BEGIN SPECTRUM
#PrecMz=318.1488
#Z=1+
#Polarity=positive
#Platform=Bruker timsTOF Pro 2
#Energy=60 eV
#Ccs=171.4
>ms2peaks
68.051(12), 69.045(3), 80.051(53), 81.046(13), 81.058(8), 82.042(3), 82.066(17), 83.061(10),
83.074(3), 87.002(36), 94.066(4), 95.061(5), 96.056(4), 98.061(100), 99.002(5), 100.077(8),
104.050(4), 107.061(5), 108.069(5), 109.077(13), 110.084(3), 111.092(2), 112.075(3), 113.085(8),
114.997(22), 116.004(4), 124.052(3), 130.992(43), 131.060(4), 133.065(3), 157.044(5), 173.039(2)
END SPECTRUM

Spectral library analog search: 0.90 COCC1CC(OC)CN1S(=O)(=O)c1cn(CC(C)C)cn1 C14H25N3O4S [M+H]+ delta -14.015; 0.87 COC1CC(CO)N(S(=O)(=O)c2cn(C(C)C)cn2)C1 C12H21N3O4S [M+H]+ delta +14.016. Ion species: [M+H]+. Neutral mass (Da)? 317.1409. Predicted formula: C13H23N3O4S. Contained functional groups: methoxy; sulfonamide; pyrrolidine; imidazole. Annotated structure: O=S(=O)(c1cn(C(C)C)cn1)N1CC(OC)CC1COC.
